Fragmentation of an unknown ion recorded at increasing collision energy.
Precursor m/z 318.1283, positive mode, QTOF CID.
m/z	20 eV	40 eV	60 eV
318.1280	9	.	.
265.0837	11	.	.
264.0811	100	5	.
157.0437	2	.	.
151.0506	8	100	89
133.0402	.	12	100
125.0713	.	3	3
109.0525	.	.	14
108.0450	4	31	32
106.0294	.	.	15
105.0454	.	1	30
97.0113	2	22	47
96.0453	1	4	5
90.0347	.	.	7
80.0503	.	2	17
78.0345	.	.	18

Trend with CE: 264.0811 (C12H14N3O2S+) dominant early, 133.0402 (C7H5N2O+) dominant late.
1. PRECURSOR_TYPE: [M+H]+
2. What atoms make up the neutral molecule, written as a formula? C16H19N3O2S
3. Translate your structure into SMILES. c1nc(OCC2CC2)ccc1CNC(=O)NCc1cccs1
